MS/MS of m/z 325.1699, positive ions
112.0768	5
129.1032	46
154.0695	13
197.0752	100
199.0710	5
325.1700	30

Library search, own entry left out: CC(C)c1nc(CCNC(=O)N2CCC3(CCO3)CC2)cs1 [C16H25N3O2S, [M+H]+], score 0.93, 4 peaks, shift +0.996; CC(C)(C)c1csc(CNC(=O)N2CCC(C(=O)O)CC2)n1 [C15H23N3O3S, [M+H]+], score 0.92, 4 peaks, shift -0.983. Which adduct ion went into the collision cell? [M+H]+. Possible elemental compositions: C15H24N4O2S (+1.9 ppm), C10H25ClN8S (+4.6 ppm), C12H20N8O3 (-9.9 ppm); 32 CHNOPSFCl formulas within 10 ppm. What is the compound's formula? C15H24N4O2S. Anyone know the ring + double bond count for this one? 6. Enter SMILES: CC(C)(C)c1nc(CNC(=O)N2CCC(C(N)=O)CC2)cs1. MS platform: Bruker timsTOF Pro 2. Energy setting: 20 eV. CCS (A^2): 176.5.
